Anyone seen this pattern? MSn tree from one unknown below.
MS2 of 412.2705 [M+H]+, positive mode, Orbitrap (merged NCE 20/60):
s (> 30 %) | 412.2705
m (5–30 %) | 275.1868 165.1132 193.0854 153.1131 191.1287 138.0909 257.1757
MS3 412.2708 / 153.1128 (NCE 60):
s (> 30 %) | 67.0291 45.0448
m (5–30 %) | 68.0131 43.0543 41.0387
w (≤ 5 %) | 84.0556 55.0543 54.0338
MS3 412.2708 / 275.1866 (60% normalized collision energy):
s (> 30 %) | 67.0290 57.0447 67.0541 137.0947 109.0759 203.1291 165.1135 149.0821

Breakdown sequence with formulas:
C23H34N5O2+, minus C16H21NO2 gives C7H13N4+
C23H34N5O2+, minus C8H11NO gives C15H23N4O+
{"formula": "C23H33N5O2", "smiles": "C1CN(c2cc(NCCC)ncn2)CCC1CCC(=O)Nc1ccc(OCC)cc1", "name": "N-(4-ethoxyphenyl)-3-{1-[6-(propylamino)pyrimidin-4-yl]piperidin-4-yl}propanamide"}
